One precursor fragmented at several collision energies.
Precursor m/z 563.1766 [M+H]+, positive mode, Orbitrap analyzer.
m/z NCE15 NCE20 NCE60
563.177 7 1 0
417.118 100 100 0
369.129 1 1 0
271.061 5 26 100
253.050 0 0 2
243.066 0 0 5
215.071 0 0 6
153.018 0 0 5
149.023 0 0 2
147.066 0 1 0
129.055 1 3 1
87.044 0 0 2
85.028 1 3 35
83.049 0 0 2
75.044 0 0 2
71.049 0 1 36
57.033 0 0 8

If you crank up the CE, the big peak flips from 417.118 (C21H21O9+) to 271.061 (C15H11O5+).
Formula	C27H30O13
Np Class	Shikimates and Phenylpropanoids / Isoflavonoids / Isoflavones
Smiles	CC1OC(Oc2ccc(-c3coc4cc(OC5OC(C)C(O)C(O)C5O)cc(O)c4c3=O)cc2)C(O)C(O)C1O
Main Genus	Streptomyces
